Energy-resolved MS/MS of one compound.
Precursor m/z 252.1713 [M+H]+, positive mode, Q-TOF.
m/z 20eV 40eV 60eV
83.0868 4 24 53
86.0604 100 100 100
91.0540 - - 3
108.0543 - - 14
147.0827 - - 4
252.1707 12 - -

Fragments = 108.0543 C5H6N3+; 86.0604 C4H8NO+; 83.0868 C6H11+
Formula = C13H21N3O2
Smiles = Cc1onc(C)c1N(C)C(=O)NC1CCCCC1
